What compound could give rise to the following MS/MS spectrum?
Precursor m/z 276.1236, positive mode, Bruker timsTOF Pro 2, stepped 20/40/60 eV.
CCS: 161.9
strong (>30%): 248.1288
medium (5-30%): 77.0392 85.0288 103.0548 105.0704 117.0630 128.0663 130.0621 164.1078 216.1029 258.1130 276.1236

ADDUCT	[M+H]+
FORMULA	C15H17NO4
SMILES	C1c2ccccc2C1C(=O)N1CCOC(CC(=O)O)C1
NAME	2-(4-{bicyclo[4.2.0]octa-1,3,5-triene-7-carbonyl}morpholin-2-yl)acetic acid
